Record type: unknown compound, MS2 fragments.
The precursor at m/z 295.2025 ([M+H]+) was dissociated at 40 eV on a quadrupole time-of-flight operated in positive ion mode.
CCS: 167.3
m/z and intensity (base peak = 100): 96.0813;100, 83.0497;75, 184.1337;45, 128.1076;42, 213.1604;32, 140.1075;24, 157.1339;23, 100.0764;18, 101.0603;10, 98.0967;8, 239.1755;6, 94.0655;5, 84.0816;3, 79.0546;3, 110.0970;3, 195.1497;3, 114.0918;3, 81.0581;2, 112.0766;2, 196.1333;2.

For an [M+H]+ ion, the uncharged species has mass 295.2025 - 1.0073 = 294.1952 Da.
10 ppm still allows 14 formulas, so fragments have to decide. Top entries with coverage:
C9H26N8OS +0.7 ppm, 95%
C16H26N2O3 +3.0 ppm, 100%
C10H27N6O2P +6.5 ppm, 98%
C9H23FN8O2 +8.2 ppm, 98%
C11H24F2N6O -9.3 ppm, 93%
Result: C16H26N2O3 explains the most MS/MS signal at +3.0 ppm, RDBE 5.
Reading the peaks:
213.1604 C11H21N2O2+, loss of C5H6O
184.1337 C10H18NO2+, loss of C6H9NO
157.1339 C8H17N2O+, loss of C8H10O2
140.1075 C8H14NO+, loss of C8H13NO2
128.1076 C7H14NO+, loss of C9H13NO2
96.0813 C6H10N+, loss of C10H17NO3
83.0497 C5H7O+, loss of C11H20N2O2
Candidate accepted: CCC(=O)N1CCOC2(CCN(C(=O)C3CC3C)CC2)C1, C16H26N2O3.
